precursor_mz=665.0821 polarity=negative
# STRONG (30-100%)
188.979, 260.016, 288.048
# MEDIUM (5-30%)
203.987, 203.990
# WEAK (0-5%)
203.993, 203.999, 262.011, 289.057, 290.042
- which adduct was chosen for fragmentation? [2M-H]-
- Formula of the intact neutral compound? C13H16ClNO5S
- What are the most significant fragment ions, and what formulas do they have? 260.016 C10H11ClNO3S-
- Structure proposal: C1CN(S(=O)(=O)c2cc(Cl)c(C)c(C(=O)O)c2)C(C)C1O
- Which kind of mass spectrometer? Bruker timsTOF Pro 2
- CE: 60 eV
- Collision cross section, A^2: 233.9
